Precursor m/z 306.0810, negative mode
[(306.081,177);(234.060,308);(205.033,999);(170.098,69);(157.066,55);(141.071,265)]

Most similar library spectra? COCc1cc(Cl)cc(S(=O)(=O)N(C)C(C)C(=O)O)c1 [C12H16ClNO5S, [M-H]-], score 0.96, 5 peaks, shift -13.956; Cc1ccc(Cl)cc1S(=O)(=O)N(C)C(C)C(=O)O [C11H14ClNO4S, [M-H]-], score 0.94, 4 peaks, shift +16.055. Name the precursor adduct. [M-H]-. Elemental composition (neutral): C15H17NO4S. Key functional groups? carboxylic acid, sulfonamide, benzene ring. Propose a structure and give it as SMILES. Cc1ccc2cc(S(=O)(=O)N(C)C(C)C(=O)O)ccc2c1. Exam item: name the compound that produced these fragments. 2-(N-methyl-6-methylnaphthalene-2-sulfonamido)propanoic acid. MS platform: Bruker timsTOF Pro 2. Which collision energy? 20/40/60 eV combined. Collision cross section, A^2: 172.9.
